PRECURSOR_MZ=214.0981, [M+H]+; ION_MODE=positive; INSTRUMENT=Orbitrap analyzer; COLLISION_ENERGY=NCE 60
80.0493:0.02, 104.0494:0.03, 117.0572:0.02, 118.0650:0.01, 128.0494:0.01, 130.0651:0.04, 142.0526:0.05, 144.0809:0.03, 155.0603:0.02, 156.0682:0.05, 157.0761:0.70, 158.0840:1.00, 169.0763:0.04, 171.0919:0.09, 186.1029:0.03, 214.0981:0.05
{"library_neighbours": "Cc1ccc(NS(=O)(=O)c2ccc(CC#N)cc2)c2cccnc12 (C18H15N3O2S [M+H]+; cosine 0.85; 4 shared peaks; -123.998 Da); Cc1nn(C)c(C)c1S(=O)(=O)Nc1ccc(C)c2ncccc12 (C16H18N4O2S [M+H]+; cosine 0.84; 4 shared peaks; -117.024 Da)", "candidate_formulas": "C9H12FN3O2 (-2.5 ppm), C12H11N3O (+2.9 ppm), C10H16NO2P (-4.9 ppm)", "formula": "C12H11N3O", "fragments": "171.0919 C11H11N2+, 158.0840 C10H10N2+, 157.0761 C10H9N2+, 156.0682 C10H8N2+, 142.0526 C9H6N2+", "smiles": "O=C1NCCc2[nH]c(-c3ccncc3)cc21"}
